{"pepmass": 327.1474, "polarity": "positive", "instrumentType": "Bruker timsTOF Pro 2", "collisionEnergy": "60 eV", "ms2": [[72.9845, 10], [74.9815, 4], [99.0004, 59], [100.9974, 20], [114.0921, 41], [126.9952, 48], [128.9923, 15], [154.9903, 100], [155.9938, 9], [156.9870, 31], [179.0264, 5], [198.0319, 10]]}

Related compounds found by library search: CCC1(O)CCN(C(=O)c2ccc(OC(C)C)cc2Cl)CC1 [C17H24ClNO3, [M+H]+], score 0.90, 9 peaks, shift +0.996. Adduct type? [M+H]+. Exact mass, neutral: 326.1397. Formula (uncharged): C16H23ClN2O3. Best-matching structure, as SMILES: CC(C)Oc1ccc(Cl)cc1C(=O)NCCNC(=O)C(C)C.
